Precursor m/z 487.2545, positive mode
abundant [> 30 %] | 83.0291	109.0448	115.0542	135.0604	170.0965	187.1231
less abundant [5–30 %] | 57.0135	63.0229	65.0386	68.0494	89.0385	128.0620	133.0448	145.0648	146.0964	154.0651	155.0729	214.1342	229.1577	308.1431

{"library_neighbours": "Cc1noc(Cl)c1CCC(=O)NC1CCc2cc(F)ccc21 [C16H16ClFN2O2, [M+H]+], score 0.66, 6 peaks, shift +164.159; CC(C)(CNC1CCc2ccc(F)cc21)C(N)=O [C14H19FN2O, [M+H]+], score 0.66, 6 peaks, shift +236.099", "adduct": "[M+H]+", "formula": "C26H35FN4O2S", "smiles": "CN(C)C1CN(C2CCc3cccc(F)c32)CC1c1ccc(N2CCN(S(C)(=O)=O)CC2)cc1", "instrument": "Orbitrap ID-X, MSn scans merged into one pseudo-MS2", "collision_energy": "stepped or merged NCE 20/30/40/60"}
